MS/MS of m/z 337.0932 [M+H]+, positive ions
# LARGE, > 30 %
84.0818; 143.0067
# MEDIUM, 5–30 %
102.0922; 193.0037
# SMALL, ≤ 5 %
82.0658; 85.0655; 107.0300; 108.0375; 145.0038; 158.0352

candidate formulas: C15H20ClF2O2P (+0.5 ppm), C14H16ClF3N2O2 (+2.0 ppm), C9H19ClF2N4O3S (+7.4 ppm); 94 CHNOPSFCl formulas within 10 ppm
formula: C14H16ClF3N2O2
fragments: 193.0037 C8H5ClF3+; 102.0922 C5H12NO+; 84.0818 C5H10N+; 82.0658 C5H8N+
smiles: O=C(NC(c1ccc(Cl)cc1)C(F)(F)F)N1CCCC1CO
name: (2S)-N-[1-(4-chlorophenyl)-2,2,2-trifluoroethyl]-2-(hydroxymethyl)pyrrolidine-1-carboxamide
instrument: Bruker timsTOF Pro 2
collision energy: 60 eV
ccs: 175.4
